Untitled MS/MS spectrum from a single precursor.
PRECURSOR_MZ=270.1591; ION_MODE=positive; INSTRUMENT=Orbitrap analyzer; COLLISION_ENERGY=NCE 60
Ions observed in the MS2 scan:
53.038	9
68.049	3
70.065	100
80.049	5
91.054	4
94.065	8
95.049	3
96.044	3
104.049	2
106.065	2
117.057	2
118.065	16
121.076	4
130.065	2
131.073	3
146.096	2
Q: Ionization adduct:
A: [M+H]+
Q: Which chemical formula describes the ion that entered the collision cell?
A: C16H20N3O+
Q: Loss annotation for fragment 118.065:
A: C8H12N2O
Q: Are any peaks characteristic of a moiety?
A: 70.065 = pyrrolinium (proline/pyrrolidine immonium)
Q: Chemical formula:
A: C16H19N3O
Q: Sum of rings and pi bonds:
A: 9
Q: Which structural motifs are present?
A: amide; aniline nitrogen; nitrile; benzene ring; pyrrolidine
Q: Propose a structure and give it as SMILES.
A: N#CC1(CC(=O)N2CCC(Nc3ccccc3)C2)CC1
